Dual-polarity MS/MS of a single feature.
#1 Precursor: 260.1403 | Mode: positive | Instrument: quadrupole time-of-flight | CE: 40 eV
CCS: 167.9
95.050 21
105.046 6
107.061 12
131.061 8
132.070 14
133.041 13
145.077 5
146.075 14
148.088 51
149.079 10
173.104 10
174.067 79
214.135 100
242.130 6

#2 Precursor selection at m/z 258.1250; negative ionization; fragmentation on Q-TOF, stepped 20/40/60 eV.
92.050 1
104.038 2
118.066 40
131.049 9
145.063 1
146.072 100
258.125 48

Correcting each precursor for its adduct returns 259.1330 from 260.1403 as [M+H]+; 259.1323 from 258.1250 as [M-H]-.
1. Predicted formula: C14H17N3O2
2. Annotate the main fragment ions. from the [M-H]- precursor, 146.072 C8H8N3-
3. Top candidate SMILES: Cc1n[nH]c2cc(NC(=O)C3(O)CCCC3)ccc12
